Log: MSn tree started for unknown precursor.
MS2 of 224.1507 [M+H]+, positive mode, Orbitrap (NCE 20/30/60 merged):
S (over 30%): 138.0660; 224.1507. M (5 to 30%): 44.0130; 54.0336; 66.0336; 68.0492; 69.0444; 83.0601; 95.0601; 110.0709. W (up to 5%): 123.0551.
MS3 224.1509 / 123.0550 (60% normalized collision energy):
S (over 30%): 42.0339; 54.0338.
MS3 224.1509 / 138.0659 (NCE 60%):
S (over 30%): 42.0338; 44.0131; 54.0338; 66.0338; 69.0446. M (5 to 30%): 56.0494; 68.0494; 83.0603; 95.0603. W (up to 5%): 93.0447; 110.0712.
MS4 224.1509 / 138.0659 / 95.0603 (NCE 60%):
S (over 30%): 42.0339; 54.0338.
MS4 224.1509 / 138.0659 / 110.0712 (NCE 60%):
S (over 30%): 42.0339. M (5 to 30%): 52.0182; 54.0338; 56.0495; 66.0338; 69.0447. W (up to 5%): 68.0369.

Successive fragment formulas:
C10H18N5O+, minus C4H11N3 gives C6H7N2O+
C10H18N5O+, minus C4H10N2 gives C6H8N3O+, minus CHNO gives C5H7N2+
C10H18N5O+, minus C4H10N2 gives C6H8N3O+, minus CO gives C5H8N3+
Formula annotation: C10H17N5O
Deduced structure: Cn1cc(CN2CCC(N)C2)c(C(N)=O)n1
